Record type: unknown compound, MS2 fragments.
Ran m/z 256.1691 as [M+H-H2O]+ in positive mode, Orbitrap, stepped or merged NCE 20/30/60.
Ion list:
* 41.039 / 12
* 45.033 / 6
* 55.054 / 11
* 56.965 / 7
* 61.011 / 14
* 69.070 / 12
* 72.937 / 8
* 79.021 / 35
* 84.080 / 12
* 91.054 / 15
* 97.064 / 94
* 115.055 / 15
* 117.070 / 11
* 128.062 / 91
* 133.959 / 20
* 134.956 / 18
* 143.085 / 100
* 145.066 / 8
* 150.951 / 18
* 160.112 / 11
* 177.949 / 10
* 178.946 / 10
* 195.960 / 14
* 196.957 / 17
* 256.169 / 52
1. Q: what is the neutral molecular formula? C17H23NO2
2. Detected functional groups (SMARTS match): amide, benzene ring
3. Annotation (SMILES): c1ccc(C2CCC(CNC(=O)C3CC3(C)C)O2)cc1
